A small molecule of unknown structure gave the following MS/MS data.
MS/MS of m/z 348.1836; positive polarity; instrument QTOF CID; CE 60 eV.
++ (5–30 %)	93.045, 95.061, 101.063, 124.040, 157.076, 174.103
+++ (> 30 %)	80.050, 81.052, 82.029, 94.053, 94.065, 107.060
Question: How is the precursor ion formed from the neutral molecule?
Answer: [M+H]+
Question: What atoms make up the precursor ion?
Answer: C17H23FN5O2+
Question: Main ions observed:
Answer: 107.060 C6H7N2+, 94.065 C6H8N+, 80.050 C5H6N+
Question: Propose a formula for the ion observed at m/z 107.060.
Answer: C6H7N2+
Question: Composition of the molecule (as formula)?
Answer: C17H22FN5O2
Question: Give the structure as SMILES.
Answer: Cc1noc(C)c1C(=O)N(C)CC1CC(F)CN1Cc1ncccn1
